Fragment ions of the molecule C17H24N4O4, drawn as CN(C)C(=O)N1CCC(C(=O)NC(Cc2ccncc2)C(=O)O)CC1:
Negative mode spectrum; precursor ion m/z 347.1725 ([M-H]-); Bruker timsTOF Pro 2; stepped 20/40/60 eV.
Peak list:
strong (>30%): 92.0497 [C6H6N-] 104.0498 [C7H6N-] 148.0405 [C8H6NO2-] 347.1722 [C17H23N4O4-]
medium (5-30%): 78.0339 [C5H4N-] 165.0667 [C8H9N2O2-] 198.1243 [C9H16N3O2-]
Ion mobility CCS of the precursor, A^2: 203.4
